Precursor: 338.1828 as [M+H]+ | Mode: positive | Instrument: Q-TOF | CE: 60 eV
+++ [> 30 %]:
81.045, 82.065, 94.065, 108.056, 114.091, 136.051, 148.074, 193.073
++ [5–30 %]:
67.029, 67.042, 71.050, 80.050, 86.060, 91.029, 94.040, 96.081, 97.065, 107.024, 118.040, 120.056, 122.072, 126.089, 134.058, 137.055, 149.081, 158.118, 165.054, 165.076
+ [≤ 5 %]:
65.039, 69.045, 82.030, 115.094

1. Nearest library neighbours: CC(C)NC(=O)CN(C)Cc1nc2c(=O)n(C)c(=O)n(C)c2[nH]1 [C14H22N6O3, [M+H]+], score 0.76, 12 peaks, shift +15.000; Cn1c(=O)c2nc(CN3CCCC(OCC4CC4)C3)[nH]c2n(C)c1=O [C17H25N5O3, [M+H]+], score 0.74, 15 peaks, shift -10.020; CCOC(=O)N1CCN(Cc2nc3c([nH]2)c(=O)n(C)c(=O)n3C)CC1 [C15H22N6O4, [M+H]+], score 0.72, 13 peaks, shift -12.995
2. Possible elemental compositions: C15H23N5O4 (+1.5 ppm), C13H22F3N5O2 (+8.8 ppm), C12H24F5N3O2 (-9.9 ppm); 27 CHNOPSFCl formulas within 10 ppm
3. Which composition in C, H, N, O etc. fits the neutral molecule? C15H23N5O4
4. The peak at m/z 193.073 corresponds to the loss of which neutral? C7H15NO2
5. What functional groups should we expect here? methoxy; tertiary amine; pyrrolidine; imidazole; pyrimidine
6. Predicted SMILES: COCC1CC(OC)CN1Cc1nc2c(=O)n(C)c(=O)n(C)c2[nH]1
